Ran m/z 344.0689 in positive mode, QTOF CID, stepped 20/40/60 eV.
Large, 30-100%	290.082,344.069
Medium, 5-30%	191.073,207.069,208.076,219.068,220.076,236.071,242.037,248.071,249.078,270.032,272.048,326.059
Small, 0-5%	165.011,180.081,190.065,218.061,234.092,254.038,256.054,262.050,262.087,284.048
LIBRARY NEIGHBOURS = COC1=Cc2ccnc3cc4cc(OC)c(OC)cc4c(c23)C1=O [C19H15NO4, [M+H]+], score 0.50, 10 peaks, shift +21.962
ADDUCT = [M+H]+
FORMULA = C18H14ClNO4
FRAGMENTS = 326.059 C18H13ClNO3+; 290.082 C18H12NO3+; 272.048 C15H11ClNO2+; 242.037 C14H9ClNO+; 236.071 C15H10NO2+; 220.076 C15H10NO+; 208.076 C14H10NO+; 207.069 C14H9NO+
SMILES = O=C(O)CCOc1cccc(C=C(Cl)c2nc3ccccc3o2)c1
NAME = 3-{3-[2-(1,3-benzoxazol-2-yl)-2-chloroethenyl]phenoxy}propanoic acid
